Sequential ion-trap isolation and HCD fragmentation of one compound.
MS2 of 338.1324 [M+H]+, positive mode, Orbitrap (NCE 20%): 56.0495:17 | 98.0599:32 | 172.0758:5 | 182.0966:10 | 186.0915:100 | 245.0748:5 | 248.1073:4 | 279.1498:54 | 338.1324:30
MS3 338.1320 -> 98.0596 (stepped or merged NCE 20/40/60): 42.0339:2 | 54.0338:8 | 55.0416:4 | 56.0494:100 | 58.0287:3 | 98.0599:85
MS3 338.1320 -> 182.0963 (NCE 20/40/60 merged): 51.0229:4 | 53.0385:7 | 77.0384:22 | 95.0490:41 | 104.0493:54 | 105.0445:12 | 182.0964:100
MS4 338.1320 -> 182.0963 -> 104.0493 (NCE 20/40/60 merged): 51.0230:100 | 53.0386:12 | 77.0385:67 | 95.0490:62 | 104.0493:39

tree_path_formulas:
C19H20N3OS+ -(C14H12N2S)-> C5H8NO+
{"formula": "C19H19N3OS", "smiles": "CC1=C(C(=O)Nc2ccccc2)C(c2ccccc2)NC(=S)N1C"}
